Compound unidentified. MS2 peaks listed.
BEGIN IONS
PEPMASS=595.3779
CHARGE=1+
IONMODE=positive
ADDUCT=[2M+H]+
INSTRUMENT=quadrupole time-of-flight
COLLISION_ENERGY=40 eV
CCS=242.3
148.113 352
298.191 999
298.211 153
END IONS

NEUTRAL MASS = 297.1841
PRECURSOR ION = C36H47N6O2+
FRAGMENTS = 298.191 C18H24N3O+; 148.113 C10H14N+
FORMULA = C18H23N3O
RDBE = 9
GROUPS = amide, benzene ring, pyrazole
SMILES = Cc1n[nH]c(C)c1CCC(=O)N1CCc2ccccc2C1C
